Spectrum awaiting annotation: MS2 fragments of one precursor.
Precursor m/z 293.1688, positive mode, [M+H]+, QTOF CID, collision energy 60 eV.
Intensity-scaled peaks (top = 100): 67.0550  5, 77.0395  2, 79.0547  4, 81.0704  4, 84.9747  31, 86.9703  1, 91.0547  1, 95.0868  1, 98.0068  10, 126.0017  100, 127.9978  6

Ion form [M+H]+; neutral M computed as 293.1688 - 1.0073 = 292.1615.
19 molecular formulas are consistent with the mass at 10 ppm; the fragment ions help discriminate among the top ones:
C13H25FN2O2S -1.9 ppm, 96%
C16H24N2OS +2.0 ppm, 96%
C14H29O2PS -3.6 ppm, 27%
C12H24N2O6 -6.5 ppm, 73%
Result: C16H24N2OS (+2.0 ppm, RDBE 6). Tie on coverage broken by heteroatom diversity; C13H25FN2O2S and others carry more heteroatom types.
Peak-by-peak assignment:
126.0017 C5H4NOS+, loss of C11H21N
98.0068 C4H4NS+, loss of C12H21NO
81.0704 C6H9+, loss of C10H16N2OS
79.0547 C6H7+, loss of C10H18N2OS
67.0550 C5H7+, loss of C11H18N2OS
What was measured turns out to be Cc1nscc1C(=O)N1CCCC2(CCCCCC2)C1, i.e. C16H24N2OS.
